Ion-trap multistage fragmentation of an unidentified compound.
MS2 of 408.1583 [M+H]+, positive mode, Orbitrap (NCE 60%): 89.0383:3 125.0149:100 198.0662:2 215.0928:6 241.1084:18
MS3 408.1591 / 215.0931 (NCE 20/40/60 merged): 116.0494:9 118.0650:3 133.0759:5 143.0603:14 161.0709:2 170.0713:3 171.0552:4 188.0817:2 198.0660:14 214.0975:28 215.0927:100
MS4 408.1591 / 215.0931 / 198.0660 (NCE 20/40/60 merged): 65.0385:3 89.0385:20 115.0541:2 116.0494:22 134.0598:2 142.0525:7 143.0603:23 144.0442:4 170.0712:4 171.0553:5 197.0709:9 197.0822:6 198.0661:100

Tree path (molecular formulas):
C22H23ClN5O+, minus C11H12ClN gives C11H11N4O+, minus H3N gives C11H8N3O+
Composition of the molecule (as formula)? C22H22ClN5O. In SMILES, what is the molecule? Cc1cc(C)c2c(n1)oc1c(N3CCN(Cc4ccc(Cl)cc4)CC3)ncnc12.
